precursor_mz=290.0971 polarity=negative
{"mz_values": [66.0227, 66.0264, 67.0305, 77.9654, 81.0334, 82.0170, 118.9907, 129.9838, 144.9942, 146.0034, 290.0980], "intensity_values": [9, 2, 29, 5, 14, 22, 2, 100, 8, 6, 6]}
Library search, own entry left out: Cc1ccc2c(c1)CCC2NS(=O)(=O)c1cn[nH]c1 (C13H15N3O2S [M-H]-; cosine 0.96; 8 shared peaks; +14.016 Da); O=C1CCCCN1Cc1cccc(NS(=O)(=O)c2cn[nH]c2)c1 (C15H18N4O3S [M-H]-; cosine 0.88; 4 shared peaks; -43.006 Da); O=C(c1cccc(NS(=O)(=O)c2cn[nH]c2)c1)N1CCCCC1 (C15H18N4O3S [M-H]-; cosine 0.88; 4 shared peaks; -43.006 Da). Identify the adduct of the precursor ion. [M-H]-. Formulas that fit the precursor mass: C14H17N3O2S (+0.8 ppm), C9H18ClN7S (+3.7 ppm), C8H19F2N3O4S (-7.1 ppm); 35 CHNOPSFCl formulas within 10 ppm. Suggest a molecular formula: C14H17N3O2S. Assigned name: N-(5,7-dimethyl-2,3-dihydro-1H-inden-1-yl)-1H-pyrazole-4-sulfonamide. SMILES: Cc1cc(C)c2c(c1)CCC2NS(=O)(=O)c1cn[nH]c1. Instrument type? Bruker timsTOF Pro 2. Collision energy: 40 eV. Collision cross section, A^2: 169.3.
